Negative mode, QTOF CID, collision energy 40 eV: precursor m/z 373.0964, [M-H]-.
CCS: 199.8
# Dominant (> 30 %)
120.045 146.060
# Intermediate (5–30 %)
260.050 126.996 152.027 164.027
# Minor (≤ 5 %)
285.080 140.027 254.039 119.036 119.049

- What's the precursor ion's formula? C19H18ClN2O4-
- What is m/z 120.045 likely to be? C7H6NO-
- Elemental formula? C19H19ClN2O4
- Does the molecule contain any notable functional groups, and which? carboxylic acid, amide, aniline nitrogen, benzene ring, morpholine, aryl chloride
- Structure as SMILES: O=C(O)c1ccc(C(=O)NCc2cc(Cl)ccc2N2CCOCC2)cc1
